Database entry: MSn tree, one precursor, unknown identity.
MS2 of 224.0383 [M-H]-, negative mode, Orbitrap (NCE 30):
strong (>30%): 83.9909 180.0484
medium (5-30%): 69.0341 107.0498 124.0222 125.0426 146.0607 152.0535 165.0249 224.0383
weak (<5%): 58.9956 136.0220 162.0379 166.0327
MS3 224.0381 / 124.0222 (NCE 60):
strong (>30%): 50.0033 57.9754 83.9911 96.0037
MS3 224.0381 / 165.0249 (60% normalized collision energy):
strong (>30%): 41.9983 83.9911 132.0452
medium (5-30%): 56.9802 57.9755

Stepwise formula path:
C10H10NO3S-, minus C4H4O3 gives C6H6NS-
C10H10NO3S-, minus C2H3O2 gives C8H7NOS-
Question: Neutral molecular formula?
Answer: C10H11NO3S
Question: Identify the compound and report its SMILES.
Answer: O=C(O)CN1C(=O)CCCc2sccc21
